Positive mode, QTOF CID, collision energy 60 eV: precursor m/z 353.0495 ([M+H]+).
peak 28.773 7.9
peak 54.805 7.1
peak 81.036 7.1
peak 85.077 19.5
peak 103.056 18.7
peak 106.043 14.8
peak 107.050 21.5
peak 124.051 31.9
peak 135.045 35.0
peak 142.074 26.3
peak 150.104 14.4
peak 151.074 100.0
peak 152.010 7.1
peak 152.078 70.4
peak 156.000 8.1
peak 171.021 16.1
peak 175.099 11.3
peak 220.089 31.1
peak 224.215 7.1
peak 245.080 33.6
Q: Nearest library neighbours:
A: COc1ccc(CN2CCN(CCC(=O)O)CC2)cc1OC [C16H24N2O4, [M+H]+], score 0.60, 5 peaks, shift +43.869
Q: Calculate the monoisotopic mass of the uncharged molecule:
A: 352.0415
Q: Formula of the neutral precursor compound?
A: C13H18Cl2N2O3S
Q: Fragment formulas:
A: 85.077 C4H9N2+
Q: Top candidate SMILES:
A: O=S(=O)(Cc1cc(Cl)cc(Cl)c1)N(CCCC)CC(N)=O
